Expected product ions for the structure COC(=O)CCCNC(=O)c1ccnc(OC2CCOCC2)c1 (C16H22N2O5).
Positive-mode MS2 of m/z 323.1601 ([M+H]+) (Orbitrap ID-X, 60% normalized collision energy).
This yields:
+++ over 30%: m/z 122.0231, 94.0282
++ 5 to 30%: m/z 70.0283, 67.0538, 67.0174, 56.0491
+ up to 5%: m/z 85.0643, 59.0487, 57.0695, 55.0539, 43.0176, 41.0383
